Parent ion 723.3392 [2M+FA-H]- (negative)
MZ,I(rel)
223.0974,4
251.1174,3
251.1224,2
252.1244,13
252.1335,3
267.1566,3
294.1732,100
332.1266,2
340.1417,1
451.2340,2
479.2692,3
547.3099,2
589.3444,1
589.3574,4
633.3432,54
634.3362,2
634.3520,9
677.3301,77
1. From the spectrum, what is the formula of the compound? C18H21N5O2
2. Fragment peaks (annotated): 294.1732 C17H20N5-
3. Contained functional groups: carboxylic acid; pyridine; pyrazole
4. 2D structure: CCCn1nccc1C=Cc1cc(C(=O)O)c2cnn(C(C)C)c2n1
5. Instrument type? Bruker timsTOF Pro 2
6. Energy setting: 20/40/60 eV combined
7. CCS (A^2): 262.2
